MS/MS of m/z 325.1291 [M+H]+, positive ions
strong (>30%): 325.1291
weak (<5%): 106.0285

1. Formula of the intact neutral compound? C17H16N4O3
2. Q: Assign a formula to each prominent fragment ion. 106.0285 C6H4NO+
3. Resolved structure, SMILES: O=C(c1cccnc1)N1CCC(c2nnc(-c3ccco3)o2)CC1
4. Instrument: Orbitrap ID-X
5. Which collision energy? NCE 15
